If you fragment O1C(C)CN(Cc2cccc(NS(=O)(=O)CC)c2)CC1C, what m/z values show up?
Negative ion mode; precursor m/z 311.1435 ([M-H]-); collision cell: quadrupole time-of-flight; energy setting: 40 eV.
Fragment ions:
high [>30%]	218.1427,219.1506
mid [5-30%]	311.1456,197.0512,105.0584,217.1340
